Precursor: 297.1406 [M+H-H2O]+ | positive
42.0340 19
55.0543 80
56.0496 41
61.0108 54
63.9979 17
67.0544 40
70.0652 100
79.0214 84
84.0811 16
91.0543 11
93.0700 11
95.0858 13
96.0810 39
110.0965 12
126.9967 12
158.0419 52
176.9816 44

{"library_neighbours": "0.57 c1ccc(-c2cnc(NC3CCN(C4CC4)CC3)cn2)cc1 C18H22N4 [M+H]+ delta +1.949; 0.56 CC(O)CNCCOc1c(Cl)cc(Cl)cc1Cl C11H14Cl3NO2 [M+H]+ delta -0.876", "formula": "C15H20F2N2O3", "precursor_ion": "C15H19F2N2O2+", "fragments": "158.0419 C7H6F2NO+, 70.0652 C4H8N+, 67.0544 C5H7+, 56.0496 C3H6N+, 55.0543 C4H7+", "diagnostic_ions": "84.0811 = tetrahydropyridinium (piperidine type)", "smiles": "CCC1(O)CCN(C(=O)Nc2cc(F)c(F)cc2OC)CC1", "instrument": "Orbitrap ID-X", "collision_energy": "NCE 60%"}
